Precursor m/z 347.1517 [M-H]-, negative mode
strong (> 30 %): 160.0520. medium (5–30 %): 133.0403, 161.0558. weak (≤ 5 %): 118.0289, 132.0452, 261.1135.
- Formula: C20H20N4O2
- Identify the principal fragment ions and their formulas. 261.1135 C16H13N4-; 160.0520 C8H6N3O-; 132.0452 C8H6NO-
- Structure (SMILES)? O=C(COc1cccc(-n2cncn2)c1)NC1(c2ccccc2)CCC1
- Instrument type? Bruker timsTOF Pro 2
- Energy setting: 40 eV
- CCS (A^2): 180.0
